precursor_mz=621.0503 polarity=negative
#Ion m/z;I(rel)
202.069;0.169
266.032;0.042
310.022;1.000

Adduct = [2M-H]-
Formula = C13H13NO4S2
Fragments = 310.022 C13H12NO4S2-; 266.032 C12H12NO2S2-
Smiles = O=C(O)c1cccc(CCNS(=O)(=O)c2cccs2)c1
Instrument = Bruker timsTOF Pro 2
Collision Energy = 40 eV
Ccs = 227.9
